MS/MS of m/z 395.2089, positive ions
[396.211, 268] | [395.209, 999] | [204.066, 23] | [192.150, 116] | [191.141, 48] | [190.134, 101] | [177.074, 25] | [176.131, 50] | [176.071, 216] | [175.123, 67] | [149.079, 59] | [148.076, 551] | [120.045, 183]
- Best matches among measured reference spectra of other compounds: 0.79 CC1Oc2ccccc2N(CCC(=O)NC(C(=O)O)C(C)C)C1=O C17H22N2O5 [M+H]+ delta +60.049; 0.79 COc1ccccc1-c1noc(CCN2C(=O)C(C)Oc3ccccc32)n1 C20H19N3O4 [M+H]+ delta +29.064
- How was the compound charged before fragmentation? [M+H]+
- Formula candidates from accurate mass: C16H31ClF4N2O2 (+1.5 ppm), C13H28FN8O3P (+2.6 ppm), C22H26N4O3 (+2.9 ppm), C21H30O7 (+6.3 ppm), C16H28F6N2O2 (-9.8 ppm); 69 CHNOPSFCl formulas within 10 ppm
- Best-fit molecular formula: C22H26N4O3
- Which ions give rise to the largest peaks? 176.071 C10H10NO2+; 148.076 C9H10NO+; 120.045 C7H6NO+
- Predicted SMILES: CC1Oc2ccccc2N(CC(=O)NCc2ccnc(N3CCCCC3)c2)C1=O
- MS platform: Bruker timsTOF Pro 2
- Energy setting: 20/40/60 eV combined
- CCS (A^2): 195.8
